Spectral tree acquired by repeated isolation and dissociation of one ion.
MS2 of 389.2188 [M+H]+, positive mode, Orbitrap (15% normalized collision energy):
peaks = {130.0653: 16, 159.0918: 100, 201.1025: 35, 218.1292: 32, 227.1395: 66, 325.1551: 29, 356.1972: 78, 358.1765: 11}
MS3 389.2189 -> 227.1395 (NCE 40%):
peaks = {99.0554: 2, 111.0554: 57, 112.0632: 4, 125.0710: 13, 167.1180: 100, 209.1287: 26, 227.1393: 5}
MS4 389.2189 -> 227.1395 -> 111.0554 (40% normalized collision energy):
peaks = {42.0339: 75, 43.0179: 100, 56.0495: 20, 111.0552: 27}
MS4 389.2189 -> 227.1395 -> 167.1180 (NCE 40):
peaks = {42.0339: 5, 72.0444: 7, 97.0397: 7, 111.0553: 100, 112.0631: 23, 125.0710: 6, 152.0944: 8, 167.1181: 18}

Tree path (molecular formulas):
C20H29N4O4+ -(C9H10N2O)-> C11H19N2O3+ -(C6H12O2)-> C5H7N2O+
C20H29N4O4+ -(C9H10N2O)-> C11H19N2O3+ -(C2H4O2)-> C9H15N2O+
Question: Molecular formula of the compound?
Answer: C20H28N4O4
Question: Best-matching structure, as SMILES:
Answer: CNC(=O)C(Cc1c[nH]c2ccccc12)NC(=O)C(CC(=O)NO)CC(C)C
Question: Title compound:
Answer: Ilomastat
